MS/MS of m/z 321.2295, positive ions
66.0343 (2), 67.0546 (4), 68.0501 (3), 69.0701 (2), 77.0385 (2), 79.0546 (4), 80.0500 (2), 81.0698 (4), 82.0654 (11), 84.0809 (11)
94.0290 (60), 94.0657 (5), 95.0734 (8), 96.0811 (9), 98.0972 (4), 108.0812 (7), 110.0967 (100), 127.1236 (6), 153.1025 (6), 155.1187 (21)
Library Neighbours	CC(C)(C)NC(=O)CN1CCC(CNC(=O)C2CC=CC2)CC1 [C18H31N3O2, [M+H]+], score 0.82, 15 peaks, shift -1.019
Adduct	[M+H]+
Formula	C17H28N4O2
Diagnostic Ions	84.0809 = tetrahydropyridinium (piperidine type)
Smiles	CC(C)(C)NC(=O)CN1CCC(CNC(=O)c2ccc[nH]2)CC1
Instrument	Bruker timsTOF Pro 2
Collision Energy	60 eV
Ccs	189.2
